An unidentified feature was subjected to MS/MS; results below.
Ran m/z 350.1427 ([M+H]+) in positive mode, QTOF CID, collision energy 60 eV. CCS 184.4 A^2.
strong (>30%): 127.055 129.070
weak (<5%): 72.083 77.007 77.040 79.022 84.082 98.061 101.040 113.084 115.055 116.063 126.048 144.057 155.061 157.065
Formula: C18H23NO4S
Name: N-[1-(ethanesulfonyl)propan-2-yl]-N-methyl-2-(naphthalen-2-yloxy)acetamide
Smiles: CCS(=O)(=O)CC(C)N(C)C(=O)COc1ccc2ccccc2c1
